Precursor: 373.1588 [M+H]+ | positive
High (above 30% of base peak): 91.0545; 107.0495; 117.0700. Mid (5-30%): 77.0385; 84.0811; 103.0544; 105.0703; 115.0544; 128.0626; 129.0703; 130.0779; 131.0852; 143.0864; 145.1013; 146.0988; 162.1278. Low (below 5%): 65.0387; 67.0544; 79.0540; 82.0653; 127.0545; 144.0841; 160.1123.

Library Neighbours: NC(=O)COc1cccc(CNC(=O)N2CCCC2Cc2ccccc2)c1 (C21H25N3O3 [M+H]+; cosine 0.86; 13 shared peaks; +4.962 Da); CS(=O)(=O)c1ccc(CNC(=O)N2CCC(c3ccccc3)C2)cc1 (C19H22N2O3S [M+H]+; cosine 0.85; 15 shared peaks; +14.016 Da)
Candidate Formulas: C16H27ClF2O5 (0.0 ppm), C20H24N2O3S (+2.0 ppm), C16H30ClFO4S (-5.9 ppm), C15H29ClO8 (-9.6 ppm); 95 CHNOPSFCl formulas within 10 ppm
Formula: C20H24N2O3S
Fragments: 117.0700 C9H9+, 105.0703 C8H9+, 91.0545 C7H7+
Diagnostic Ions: 91.0545 = benzyl/tropylium; 84.0811 = tetrahydropyridinium (piperidine type); 77.0385 = phenyl
Groups: sulfone; urea; benzene ring; piperidine
Smiles: CS(=O)(=O)c1ccc(CNC(=O)N2CCC(c3ccccc3)CC2)cc1
Instrument: Bruker timsTOF Pro 2
Collision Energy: 60 eV
Ccs: 200.6
